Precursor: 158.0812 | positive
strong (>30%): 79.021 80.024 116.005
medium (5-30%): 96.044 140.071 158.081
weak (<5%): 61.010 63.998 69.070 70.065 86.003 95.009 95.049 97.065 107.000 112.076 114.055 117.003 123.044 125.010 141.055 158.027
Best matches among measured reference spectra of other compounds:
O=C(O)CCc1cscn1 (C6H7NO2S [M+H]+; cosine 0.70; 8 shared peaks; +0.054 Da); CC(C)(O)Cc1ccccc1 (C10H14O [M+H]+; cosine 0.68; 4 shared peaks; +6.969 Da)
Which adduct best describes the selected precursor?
[M+H]+
Monoisotopic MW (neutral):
157.0739
Neutral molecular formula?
C7H11NO3
Deduce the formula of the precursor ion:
C7H12NO3+
Substructure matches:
carboxylic acid; lactam
Which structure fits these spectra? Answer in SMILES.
O=C(O)CC1CCC(=O)NC1
Which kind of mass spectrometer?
Orbitrap ID-X
Which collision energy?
20% (normalized)
